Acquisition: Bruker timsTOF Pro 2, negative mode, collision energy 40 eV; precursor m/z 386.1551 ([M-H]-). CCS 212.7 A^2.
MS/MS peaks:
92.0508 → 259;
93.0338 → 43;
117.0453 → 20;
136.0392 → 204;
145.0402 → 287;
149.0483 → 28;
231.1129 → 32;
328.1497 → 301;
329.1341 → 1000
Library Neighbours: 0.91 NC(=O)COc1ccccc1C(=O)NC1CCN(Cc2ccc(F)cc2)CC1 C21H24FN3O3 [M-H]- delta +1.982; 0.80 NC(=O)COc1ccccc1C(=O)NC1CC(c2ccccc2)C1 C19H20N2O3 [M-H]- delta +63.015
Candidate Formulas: C20H22F5NO (+0.6 ppm), C20H25N3O3S (+1.8 ppm), C13H26FN3O9 (-7.6 ppm), C20H22FN3O4 (+7.6 ppm); 94 CHNOPSFCl formulas within 10 ppm
Formula: C20H25N3O3S
Smiles: c1(OCC(N)=O)ccccc1C(=O)NCC1CCN(Cc2cccs2)CC1
